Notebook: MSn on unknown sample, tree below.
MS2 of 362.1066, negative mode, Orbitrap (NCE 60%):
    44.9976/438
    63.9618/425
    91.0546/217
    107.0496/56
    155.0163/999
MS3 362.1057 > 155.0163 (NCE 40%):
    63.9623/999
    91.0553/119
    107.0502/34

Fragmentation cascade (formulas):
C18H20NO5S- -(C11H13NO3)-> C7H7O2S-
1. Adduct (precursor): [M+HCOO]-
2. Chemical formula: C17H19NO3S
3. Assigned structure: c1(NC(=O)CCCS(=O)(=O)c2ccc(C)cc2)ccccc1
4. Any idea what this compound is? N-phenyl-4-tosylbutanamide
